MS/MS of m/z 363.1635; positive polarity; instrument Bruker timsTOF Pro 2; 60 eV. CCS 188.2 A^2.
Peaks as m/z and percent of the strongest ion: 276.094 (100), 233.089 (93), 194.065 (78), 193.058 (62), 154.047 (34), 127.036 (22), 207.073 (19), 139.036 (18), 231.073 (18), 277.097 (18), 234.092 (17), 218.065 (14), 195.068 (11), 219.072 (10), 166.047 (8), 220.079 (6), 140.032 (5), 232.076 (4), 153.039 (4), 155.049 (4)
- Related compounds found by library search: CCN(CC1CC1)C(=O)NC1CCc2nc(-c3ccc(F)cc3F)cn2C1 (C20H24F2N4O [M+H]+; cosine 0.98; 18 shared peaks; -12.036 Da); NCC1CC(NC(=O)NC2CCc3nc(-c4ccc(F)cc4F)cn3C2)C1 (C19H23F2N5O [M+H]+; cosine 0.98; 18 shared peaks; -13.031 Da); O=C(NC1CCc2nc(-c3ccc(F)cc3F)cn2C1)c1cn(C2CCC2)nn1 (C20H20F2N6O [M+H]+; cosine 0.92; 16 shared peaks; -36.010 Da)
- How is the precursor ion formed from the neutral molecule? [M+H]+
- Exact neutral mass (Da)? 362.1554
- Which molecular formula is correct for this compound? C18H20F2N4O2
- Structure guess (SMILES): C1(NC(=O)N2CCOCC2)CCc2nc(-c3ccc(F)cc3F)cn2C1
- Compound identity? N-[2-(2,4-difluorophenyl)-5H,6H,7H,8H-imidazo[1,2-a]pyridin-6-yl]morpholine-4-carboxamide
